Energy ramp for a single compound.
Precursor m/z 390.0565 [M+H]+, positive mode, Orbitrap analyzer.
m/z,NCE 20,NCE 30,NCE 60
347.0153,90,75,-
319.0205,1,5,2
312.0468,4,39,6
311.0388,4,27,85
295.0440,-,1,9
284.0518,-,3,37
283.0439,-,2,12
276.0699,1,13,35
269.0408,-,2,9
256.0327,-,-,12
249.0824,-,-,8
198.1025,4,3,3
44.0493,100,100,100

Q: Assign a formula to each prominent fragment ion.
347.0153 C17H10Cl2FN2O+; 283.0439 C16H9ClFN2+; 256.0327 C15H8ClFN+; 44.0493 C2H6N+
From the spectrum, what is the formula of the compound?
C19H14Cl2FN3O
Class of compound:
Harmala alkaloids
Which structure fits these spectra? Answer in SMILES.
CC1Cc2c([nH]c3cc(Cl)c(F)cc23)C2(N1)C(=O)Nc1ccc(Cl)cc12
Record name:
Cipargamin
